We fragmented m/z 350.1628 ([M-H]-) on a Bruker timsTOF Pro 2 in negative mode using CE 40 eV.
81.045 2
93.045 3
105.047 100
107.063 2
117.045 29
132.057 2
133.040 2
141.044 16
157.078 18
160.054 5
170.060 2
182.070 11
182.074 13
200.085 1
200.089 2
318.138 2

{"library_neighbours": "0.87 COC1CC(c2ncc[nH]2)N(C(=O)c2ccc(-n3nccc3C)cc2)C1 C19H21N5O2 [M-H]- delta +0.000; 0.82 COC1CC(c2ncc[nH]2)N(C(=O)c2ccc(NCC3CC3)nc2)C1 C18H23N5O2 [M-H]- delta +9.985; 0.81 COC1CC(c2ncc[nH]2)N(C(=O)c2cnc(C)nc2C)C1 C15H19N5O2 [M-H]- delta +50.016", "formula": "C19H21N5O2", "fragments": "182.074 C11H8N3-, 160.054 C8H6N3O-, 157.078 C10H9N2-, 117.045 C7H5N2-, 105.047 C6H5N2-, 93.045 C5H5N2-", "groups": "amide, methoxy, benzene ring, pyrrolidine, imidazole, pyrazole", "smiles": "COC1CC(c2ncc[nH]2)N(C(=O)c2ccc(-n3ccc(C)n3)cc2)C1"}
